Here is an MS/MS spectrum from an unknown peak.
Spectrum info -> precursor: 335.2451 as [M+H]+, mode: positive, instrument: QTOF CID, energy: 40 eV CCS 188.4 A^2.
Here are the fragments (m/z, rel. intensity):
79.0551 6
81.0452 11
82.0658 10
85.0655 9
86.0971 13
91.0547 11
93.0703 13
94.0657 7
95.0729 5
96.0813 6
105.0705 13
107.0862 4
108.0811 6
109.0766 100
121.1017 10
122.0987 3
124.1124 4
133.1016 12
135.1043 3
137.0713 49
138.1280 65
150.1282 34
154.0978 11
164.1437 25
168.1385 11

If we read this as [M+H]+, the neutral should be 335.2451 - 1.0073 = 334.2378 Da.
10 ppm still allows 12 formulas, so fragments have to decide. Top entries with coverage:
C11H30N10S +0.8 ppm, 72%
C18H30N4O2 +2.8 ppm, 98%
C11H27FN10O +7.4 ppm, 80%
C13H28F2N8 -8.0 ppm, 72%
C23H30N2 -9.2 ppm, 80%
The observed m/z 137.0713 matches C7H9N2O+, which is contained in C18H30N4O2 and absent from C23H30N2.
C18H30N4O2 accounts for the largest share of fragment intensity and is selected (+2.8 ppm, RDBE 6).
Fragment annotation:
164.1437 C11H18N+, loss of C7H13N3O2
150.1282 C10H16N+, loss of C8H15N3O2
138.1280 C9H16N+, loss of C9H15N3O2
137.0713 C7H9N2O+, loss of C11H22N2O
109.0766 C6H9N2+, loss of C12H22N2O2
93.0703 C7H9+, loss of C11H22N4O2
86.0971 C5H12N+, loss of C13H19N3O2
These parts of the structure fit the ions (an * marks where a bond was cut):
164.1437 *C1CC2(CC1*)CN(C)C2C(C)C
138.1280 *CC1(C*)CN(C)C1C(C)C
137.0713 *C(=O)Cc1ccn(CC)n1
109.0766 *Cc1ccn(CC)n1
Record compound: 2-(1-ethyl-1H-pyrazol-3-yl)-N-[(6R,7R)-7-hydroxy-2-methyl-1-(propan-2-yl)-2-azaspiro[3.4]octan-6-yl]acetamide [C18H30N4O2] CCn1ccc(CC(=O)NC2CC3(CC2O)CN(C)C3C(C)C)n1
